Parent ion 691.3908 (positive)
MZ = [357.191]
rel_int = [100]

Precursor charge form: [2M+Na]+
Formula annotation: C17H26N4O3
Instrument: Bruker timsTOF Pro 2
Collision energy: 20 eV
Collision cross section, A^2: 263.3
